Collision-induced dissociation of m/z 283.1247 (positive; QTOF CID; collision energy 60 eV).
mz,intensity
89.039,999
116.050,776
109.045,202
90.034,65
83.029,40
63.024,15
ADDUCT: [M+H]+
FORMULA: C17H15FN2O
FRAGMENTS: 116.050 C8H6N+, 109.045 C7H6F+, 89.039 C7H5+
SMILES: c1cccc(F)c1CC(=O)N(C)Cc1cccc(C#N)c1
